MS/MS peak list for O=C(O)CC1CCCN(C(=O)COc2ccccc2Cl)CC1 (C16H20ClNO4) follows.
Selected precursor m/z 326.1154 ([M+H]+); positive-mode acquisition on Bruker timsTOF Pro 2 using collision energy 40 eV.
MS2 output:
81.070 9 C6H9+
82.066 12 C5H8N+
96.082 36 C6H10N+
98.097 34 C6H12N+
110.097 10 C7H12N+
112.113 12 C7H14N+
113.016 15 C6H6Cl+
124.113 13 C8H14N+
138.092 14 C8H12NO+
140.108 100 C8H14NO+
141.011 34 C7H6ClO+
142.087 76 C7H12NO2+
154.123 28 C9H16NO+
156.103 35 C8H14NO2+
184.098 10 C9H14NO3+
280.110 14 C15H19ClNO2+
CCS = 173.8
